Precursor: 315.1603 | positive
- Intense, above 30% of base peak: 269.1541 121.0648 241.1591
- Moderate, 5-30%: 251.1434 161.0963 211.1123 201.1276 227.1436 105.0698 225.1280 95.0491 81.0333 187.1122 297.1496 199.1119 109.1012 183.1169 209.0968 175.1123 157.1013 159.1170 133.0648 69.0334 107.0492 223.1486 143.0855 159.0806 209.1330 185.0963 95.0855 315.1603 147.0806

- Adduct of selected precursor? [M+H]+
- What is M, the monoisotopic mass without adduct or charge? 314.1518
- Formulas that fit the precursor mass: C14H25F3O2S (+0.9 ppm), C12H22N6O2S (+1.7 ppm), C19H22O4 (+3.9 ppm); 19 CHNOPSFCl formulas within 5 ppm
- What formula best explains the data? C19H22O4
- Identify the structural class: Diterpenoids
- What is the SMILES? C1(C)CCC2C(C)=CC(=O)CC2C12COC(c1ccoc1)C2=O
- Library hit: cis-Dehydrocrotonin
- Instrument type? Orbitrap ID-X
- Collision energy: NCE 30
